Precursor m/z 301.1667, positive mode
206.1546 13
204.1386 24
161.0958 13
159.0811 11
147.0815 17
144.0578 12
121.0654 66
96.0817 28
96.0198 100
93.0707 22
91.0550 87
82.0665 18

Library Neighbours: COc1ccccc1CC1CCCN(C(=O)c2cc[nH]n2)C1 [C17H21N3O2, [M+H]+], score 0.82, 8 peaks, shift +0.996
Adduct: [M+H]+
Neutral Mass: 300.1586
Candidate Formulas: C13H21FN4O3 (-1.2 ppm), C16H20N4O2 (+2.7 ppm), C14H25N2O3P (-2.9 ppm), C11H18F2N8 (-9.4 ppm); 25 CHNOPSFCl formulas within 10 ppm
Formula: C16H20N4O2
Smiles: c1(OC)ccccc1CC1CCN(C(=O)c2c[nH]nn2)CC1
Instrument: Bruker timsTOF Pro 2
Collision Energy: 40 eV
Ccs: 175.3
